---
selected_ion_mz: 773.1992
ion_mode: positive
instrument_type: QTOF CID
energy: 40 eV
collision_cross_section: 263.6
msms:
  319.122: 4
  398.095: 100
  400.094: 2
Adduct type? [2M+Na]+
Based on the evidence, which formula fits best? C18H18FN3O3S
